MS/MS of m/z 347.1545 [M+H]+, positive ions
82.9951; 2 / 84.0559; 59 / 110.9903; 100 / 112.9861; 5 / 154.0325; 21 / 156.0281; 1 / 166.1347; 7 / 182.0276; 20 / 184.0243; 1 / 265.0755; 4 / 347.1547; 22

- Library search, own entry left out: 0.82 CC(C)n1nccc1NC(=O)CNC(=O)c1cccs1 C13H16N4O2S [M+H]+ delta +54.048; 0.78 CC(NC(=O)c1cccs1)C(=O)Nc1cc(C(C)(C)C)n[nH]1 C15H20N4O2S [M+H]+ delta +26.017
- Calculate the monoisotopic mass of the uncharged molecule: 346.1463
- Empirical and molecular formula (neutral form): C17H22N4O2S
- Major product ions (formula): 154.0325 C7H8NOS+, 110.9903 C5H3OS+, 84.0559 C3H6N3+
- Translate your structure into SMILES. CC(NC(=O)c1cccs1)C(=O)Nc1ccnn1C1CCCCC1
- Any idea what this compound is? N-(1-cyclohexyl-1H-pyrazol-5-yl)-2-[(thiophen-2-yl)formamido]propanamide
- MS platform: Bruker timsTOF Pro 2
- Energy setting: stepped 20/40/60 eV
- Collision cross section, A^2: 180.8
